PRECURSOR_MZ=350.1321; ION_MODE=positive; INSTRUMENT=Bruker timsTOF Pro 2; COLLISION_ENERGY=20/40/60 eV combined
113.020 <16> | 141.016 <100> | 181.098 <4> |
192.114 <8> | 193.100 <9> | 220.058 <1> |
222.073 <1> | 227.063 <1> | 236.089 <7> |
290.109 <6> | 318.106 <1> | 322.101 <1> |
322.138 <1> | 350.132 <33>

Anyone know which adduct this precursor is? [M+H]+. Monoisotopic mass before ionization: 349.1238. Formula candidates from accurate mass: C17H17F2N3O3 (+2.9 ppm), C11H20ClN7O4 (-4.9 ppm), C11H22F3N3O4S (-10.0 ppm); 77 CHNOPSFCl formulas within 10 ppm. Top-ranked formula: C17H17F2N3O3. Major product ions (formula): 290.109 C15H14F2N3O+, 236.089 C13H12F2NO+, 141.016 C7H3F2O+, 113.020 C6H3F2+. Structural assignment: COCc1nnc(C23CCC2CCN3C(=O)c2ccc(F)cc2F)o1.
